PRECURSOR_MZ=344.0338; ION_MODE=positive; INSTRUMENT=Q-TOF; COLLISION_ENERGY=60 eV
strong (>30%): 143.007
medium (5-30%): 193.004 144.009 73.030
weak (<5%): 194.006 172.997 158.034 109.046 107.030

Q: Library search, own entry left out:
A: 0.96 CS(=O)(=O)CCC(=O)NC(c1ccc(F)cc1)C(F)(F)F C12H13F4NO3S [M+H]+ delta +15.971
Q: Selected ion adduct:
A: [M+H]+
Q: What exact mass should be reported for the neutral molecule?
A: 343.0257
Q: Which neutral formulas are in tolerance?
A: C12H13ClF3NO3S (+2.5 ppm), C18H5F4NO2 (+2.6 ppm), C11H8F2N5O4P (-4.9 ppm), C14H12F2NO3PS (+6.3 ppm), C11H11ClN5O4P (+8.2 ppm); 114 CHNOPSFCl formulas within 10 ppm
Q: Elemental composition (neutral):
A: C12H13ClF3NO3S
Q: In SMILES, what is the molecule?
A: CS(=O)(=O)CCC(=O)NC(c1ccc(Cl)cc1)C(F)(F)F
